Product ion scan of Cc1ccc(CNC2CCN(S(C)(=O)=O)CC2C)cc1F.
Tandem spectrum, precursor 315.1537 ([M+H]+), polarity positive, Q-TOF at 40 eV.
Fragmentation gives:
strong (>30%): 123.0613 [C8H8F+]
medium (5-30%): 98.0974 [C6H12N+] 103.0552
weak (<5%): 77.0392 96.0815 [C6H10N+] 176.0749 [C7H14NO2S+]
